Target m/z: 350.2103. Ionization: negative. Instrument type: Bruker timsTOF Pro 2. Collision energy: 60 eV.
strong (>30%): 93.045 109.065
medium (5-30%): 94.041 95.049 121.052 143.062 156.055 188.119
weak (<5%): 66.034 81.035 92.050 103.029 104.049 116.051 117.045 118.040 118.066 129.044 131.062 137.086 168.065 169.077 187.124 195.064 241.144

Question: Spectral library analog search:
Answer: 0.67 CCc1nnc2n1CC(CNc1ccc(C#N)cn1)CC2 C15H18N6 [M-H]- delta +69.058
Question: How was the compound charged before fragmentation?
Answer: [M-H]-
Question: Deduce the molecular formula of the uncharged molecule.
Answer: C19H25N7
Question: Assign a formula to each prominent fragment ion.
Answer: 143.062 C9H7N2-; 109.065 C5H7N3-; 93.045 C5H5N2-
Question: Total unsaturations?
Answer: 11
Question: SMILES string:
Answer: CCc1nc(CN2Cc3cnn(-c4ccncc4)c3CC(C)(C)C2)n[nH]1
